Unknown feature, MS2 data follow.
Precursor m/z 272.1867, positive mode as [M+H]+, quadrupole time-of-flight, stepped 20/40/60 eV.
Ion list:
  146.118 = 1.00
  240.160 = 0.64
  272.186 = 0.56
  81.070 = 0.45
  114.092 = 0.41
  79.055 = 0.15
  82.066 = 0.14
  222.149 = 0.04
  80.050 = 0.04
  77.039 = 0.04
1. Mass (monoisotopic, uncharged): 271.1784
2. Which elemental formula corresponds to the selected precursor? C14H26NO4+
3. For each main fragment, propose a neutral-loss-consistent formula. 240.160 C13H22NO3+; 146.118 C7H16NO2+; 114.092 C6H12NO+; 81.070 C6H9+; 79.055 C6H7+
4. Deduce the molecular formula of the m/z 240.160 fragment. C13H22NO3+
5. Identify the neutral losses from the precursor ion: CH4O (methanol) to 240.160
6. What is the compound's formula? C14H25NO4
7. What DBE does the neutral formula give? 3
8. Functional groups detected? amide, alcohol, methoxy, pyrrolidine
9. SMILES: COCC1CC(OC)CN1C(=O)C1CCC(O)CC1
